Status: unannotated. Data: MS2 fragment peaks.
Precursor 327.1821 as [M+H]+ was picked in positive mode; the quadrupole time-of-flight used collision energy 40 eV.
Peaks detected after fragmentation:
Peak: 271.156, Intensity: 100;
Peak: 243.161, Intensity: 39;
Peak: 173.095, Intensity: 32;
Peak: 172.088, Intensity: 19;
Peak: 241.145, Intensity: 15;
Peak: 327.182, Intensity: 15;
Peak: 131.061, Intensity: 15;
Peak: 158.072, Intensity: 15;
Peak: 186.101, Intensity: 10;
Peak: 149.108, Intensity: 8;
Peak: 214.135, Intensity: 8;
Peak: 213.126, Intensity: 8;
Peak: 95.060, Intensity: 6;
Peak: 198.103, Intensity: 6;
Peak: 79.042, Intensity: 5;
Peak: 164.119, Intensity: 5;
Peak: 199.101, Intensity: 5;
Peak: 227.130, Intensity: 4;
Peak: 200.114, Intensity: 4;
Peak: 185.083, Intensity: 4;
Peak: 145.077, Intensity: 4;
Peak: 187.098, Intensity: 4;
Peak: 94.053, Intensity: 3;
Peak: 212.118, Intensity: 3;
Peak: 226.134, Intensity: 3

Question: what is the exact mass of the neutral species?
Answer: 326.1743
Question: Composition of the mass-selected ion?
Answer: C18H23N4O2+
Question: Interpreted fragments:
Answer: 271.156 C15H19N4O+; 243.161 C14H19N4+; 172.088 C10H10N3+
Question: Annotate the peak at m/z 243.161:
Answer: C14H19N4+
Question: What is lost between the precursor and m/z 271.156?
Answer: C3H4O
Question: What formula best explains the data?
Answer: C18H22N4O2
Question: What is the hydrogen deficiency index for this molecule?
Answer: 10
Question: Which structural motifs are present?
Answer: amide; alcohol; pyridine; pyrazole
Question: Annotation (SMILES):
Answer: C=CC(O)C(=O)N1Cc2cnn(-c3ccncc3)c2CC(C)(C)C1
